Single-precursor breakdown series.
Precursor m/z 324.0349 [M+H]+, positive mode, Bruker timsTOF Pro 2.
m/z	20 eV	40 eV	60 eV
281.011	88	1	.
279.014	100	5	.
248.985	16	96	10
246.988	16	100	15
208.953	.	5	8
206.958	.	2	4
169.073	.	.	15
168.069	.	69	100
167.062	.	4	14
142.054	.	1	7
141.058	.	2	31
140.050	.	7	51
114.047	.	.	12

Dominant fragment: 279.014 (C12H12BrN2O+) at low energy, 168.069 (C11H8N2+) at high energy.
- Which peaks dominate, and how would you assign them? 279.014 C12H12BrN2O+; 246.988 C11H8BrN2+; 168.069 C11H8N2+; 167.062 C11H7N2+
- Give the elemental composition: C13H14BrN3O2
- Candidate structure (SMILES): COC1CC(C(N)=O)N(c2ccc(C#N)cc2Br)C1
